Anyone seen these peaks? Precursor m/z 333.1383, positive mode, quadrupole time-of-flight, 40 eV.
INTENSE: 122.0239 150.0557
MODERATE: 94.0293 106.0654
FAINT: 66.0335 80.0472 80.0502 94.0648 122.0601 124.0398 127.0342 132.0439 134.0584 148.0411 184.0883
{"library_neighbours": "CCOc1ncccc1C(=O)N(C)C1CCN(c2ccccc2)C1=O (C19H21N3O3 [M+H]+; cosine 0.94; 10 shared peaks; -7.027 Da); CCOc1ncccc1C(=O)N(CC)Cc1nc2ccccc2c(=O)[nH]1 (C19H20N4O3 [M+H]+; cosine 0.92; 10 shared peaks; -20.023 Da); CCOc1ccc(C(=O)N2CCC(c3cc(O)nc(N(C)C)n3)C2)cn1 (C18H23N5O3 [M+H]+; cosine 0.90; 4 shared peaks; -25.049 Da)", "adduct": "[M+H]+", "candidate_formulas": "C16H20N4O2S (+1.0 ppm), C12H25FO7S (+1.6 ppm), C13H27ClFO4P (-2.8 ppm), C11H15F3N8O (-3.2 ppm), C13H19ClF2N6 (-5.3 ppm); 64 CHNOPSFCl formulas within 10 ppm", "formula": "C16H20N4O2S", "fragments": "150.0557 C8H8NO2+; 132.0439 C8H6NO+; 124.0398 C6H6NO2+; 122.0601 C7H8NO+; 122.0239 C6H4NO2+; 106.0654 C7H8N+; 94.0293 C5H4NO+", "smiles": "CCOc1ncccc1C(=O)Nc1nc2c(s1)CN(CC)CC2", "name": "2-ethoxy-N-{5-ethyl-4H,5H,6H,7H-[1,3]thiazolo[5,4-c]pyridin-2-yl}pyridine-3-carboxamide"}
